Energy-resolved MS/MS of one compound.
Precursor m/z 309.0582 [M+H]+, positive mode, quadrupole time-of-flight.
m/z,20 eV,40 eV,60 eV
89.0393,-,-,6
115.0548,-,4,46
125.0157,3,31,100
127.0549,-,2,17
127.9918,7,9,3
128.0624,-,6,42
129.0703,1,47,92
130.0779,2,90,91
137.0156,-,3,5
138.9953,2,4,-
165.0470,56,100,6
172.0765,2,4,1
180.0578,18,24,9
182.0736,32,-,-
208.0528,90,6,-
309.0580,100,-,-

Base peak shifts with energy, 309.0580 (C13H14ClN4OS+) first, then 125.0157 (C7H6Cl+) at the top of the ramp.
- MS2 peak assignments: 208.0528 C11H11ClNO+, 182.0736 C10H13ClN+, 180.0578 C10H11ClN+, 165.0470 C10H10Cl+, 130.0779 C10H10+, 129.0703 C10H9+, 128.0624 C10H8+, 127.0549 C10H7+
- Assigned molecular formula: C13H13ClN4OS
- Canonical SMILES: O=C(Nc1cnns1)N1CCCC1c1ccccc1Cl
